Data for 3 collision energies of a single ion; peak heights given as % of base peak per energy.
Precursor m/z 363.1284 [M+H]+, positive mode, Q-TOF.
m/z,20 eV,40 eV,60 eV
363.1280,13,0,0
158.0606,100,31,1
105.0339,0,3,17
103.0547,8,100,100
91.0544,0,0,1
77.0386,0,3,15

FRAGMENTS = 158.0606 C10H8NO+, 77.0386 C6H5+
FORMULA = C20H18N4OS
SMILES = Cc1nnc(SCc2ncc(-c3ccccc3)o2)n1Cc1ccccc1
